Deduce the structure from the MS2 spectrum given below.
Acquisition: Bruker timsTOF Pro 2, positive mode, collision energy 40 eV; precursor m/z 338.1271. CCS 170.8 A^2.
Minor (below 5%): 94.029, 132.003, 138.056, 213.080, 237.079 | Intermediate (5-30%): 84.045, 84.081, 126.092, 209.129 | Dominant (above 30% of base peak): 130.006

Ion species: [M+H]+
Calculate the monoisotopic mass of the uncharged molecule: 337.1193
Looking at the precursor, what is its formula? C16H21ClN3O3+
Which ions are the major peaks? 209.129 C11H17N2O2+; 130.006 C5H5ClNO+; 126.092 C7H12NO+; 84.081 C5H10N+; 84.045 C4H6NO+
Suggest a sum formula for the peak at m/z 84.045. C4H6NO+
Going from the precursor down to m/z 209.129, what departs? C5H4ClNO
Key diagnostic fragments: 84.081 = tetrahydropyridinium (piperidine type)
What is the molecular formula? C16H20ClN3O3
Sum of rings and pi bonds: 8
Please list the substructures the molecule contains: amide; lactam; pyridine; piperidine; aryl chloride
Identify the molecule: 5-(2-{4-[(5-chloropyridin-3-yl)oxy]piperidin-1-yl}-2-oxoethyl)pyrrolidin-2-one
Write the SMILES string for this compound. O=C1CCC(CC(=O)N2CCC(Oc3cncc(Cl)c3)CC2)N1
